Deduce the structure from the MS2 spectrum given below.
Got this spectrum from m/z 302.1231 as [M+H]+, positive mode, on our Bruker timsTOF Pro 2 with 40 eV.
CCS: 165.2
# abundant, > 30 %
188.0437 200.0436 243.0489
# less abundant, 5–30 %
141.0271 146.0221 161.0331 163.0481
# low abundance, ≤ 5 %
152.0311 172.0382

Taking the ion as [M+H]+, the neutral mass is 302.1231 - 1.0073 = 301.1158 Da.
33 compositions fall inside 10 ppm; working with C12H14F3N5O (+2.6 ppm; RDBE 7).
Candidate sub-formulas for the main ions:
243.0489 C9H6F3N4O+, loss of C3H9N
200.0436 C8H5F3N3+, loss of C4H10N2O
188.0437 C7H5F3N3+, loss of C5H10N2O
ID: CC(C)NC(=O)NCc1nnc2ccc(C(F)(F)F)cn12  FORMULA: C12H14F3N5O
